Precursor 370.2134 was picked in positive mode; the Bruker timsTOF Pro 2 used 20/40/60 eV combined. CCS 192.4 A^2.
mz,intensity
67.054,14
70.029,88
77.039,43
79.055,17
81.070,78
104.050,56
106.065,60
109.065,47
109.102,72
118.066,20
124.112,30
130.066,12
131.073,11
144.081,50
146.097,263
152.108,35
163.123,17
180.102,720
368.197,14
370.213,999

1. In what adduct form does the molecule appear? [M+H]+
2. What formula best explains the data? C21H27N3O3
3. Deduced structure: CC(C(=O)NC1CCN(c2ccccc2)C1)N1C(=O)C2CCCCC2C1=O
